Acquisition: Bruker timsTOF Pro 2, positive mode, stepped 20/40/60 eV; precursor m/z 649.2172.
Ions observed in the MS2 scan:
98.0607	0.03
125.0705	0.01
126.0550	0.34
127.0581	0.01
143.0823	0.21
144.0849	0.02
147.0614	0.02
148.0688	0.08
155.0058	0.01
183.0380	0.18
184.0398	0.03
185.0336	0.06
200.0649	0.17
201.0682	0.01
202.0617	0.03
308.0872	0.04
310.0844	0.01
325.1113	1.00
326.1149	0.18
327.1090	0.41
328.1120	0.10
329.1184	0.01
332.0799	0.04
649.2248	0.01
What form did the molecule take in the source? [2M+H]+
Elemental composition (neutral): C16H18ClFN2O2
Key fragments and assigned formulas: 325.1113 C16H19ClFN2O2+, 143.0823 C6H11N2O2+, 126.0550 C6H8NO2+
Elucidated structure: O=C1CC(C(=O)NCC2(c3ccc(F)cc3Cl)CC2)CCN1
